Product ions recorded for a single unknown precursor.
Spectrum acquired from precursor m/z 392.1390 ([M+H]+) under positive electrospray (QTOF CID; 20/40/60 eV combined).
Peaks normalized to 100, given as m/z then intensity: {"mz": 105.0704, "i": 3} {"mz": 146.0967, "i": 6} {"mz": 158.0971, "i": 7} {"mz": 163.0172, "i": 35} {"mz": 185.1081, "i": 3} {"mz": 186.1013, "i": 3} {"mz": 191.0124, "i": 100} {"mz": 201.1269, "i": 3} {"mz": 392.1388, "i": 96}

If [M+H]+ is correct, the neutral compound is 392.1390 - 1.0073 = 391.1317 Da.
125 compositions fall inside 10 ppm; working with C20H17F4N3O (+2.4 ppm; RDBE 12).
MS2 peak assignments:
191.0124 C8H3F4O+, loss of C12H15N3
105.0704 C8H9+, loss of C12H9F4N3O
Structural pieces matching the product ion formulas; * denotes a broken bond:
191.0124 *C(=O)c1ccc(F)cc1C(F)(F)F
105.0704 *c1cc(C)ccc1C
Conclusion: N-[1-(2,5-dimethylphenyl)-5-methyl-1H-pyrazol-4-yl]-4-fluoro-2-(trifluoromethyl)benzamide, C20H17F4N3O, Cc1ccc(C)c(-n2ncc(NC(=O)c3ccc(F)cc3C(F)(F)F)c2C)c1.
